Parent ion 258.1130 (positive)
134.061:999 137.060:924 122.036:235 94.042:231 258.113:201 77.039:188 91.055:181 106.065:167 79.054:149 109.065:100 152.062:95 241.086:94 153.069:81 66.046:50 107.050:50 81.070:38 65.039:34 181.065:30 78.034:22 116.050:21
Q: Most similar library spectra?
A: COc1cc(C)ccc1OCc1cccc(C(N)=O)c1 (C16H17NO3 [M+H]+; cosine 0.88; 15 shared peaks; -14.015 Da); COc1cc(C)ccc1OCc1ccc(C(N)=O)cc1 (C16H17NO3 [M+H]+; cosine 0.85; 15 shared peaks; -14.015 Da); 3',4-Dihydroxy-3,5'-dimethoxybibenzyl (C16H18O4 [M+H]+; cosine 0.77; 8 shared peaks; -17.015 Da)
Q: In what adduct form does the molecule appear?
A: [M+H]+
Q: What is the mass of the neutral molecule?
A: 257.1052
Q: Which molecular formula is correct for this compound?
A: C15H15NO3
Q: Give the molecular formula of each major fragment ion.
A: 137.060 C8H9O2+; 134.061 C8H8NO+; 122.036 C7H6O2+; 106.065 C7H8N+; 94.042 C6H6O+; 91.055 C7H7+; 79.054 C6H7+; 77.039 C6H5+
Q: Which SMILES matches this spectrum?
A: COc1ccccc1OCc1cccc(C(N)=O)c1
Q: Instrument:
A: Bruker timsTOF Pro 2
Q: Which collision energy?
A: 20/40/60 eV combined
Q: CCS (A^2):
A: 164.2
